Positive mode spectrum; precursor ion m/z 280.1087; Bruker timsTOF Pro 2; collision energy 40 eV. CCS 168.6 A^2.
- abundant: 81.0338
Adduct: [M+H]+
Candidate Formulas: C11H16F3N3S (-1.0 ppm), C10H19Cl2N5 (-1.2 ppm), C16H13N3O2 (+2.3 ppm), C13H17ClF3N (+4.5 ppm), C8H17N5O4S (+4.7 ppm); 25 CHNOPSFCl formulas within 10 ppm
Formula: C16H13N3O2
Precursor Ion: C16H14N3O2+
Groups: nitrile; benzene ring; furan
Smiles: N#Cc1nc(Cc2ccccc2)oc1NCc1ccco1
